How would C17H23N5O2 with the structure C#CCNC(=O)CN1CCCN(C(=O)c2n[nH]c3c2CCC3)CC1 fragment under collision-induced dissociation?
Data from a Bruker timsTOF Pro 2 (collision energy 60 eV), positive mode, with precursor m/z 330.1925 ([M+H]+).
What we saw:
77.038 (11), 80.049 (2, C5H6N+), 113.108 (2, C6H13N2+), 134.072 (7, C7H8N3+), 135.056 (100, C7H7N2O+), 160.088 (3, C9H10N3+), 204.113 (14, C11H14N3O+)
CCS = 182.4
